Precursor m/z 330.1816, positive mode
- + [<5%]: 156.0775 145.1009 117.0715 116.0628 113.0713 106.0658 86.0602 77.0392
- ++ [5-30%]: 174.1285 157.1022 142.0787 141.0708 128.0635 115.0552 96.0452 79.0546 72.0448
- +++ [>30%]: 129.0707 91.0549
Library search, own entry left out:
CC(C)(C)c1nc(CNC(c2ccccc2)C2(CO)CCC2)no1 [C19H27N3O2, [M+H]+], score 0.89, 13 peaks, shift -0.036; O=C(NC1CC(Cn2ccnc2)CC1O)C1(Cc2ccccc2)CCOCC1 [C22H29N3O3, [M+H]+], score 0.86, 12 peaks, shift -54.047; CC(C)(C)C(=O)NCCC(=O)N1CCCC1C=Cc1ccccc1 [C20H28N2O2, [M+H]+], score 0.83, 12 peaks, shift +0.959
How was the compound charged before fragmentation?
[M+H]+
Empirical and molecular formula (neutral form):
C18H23N3O3
What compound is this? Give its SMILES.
C(NC(=O)Nc1c(C)noc1C)(c1ccccc1)C1(CO)CCC1
Instrument:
Bruker timsTOF Pro 2
Which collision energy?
40 eV
Collision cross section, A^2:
175.3
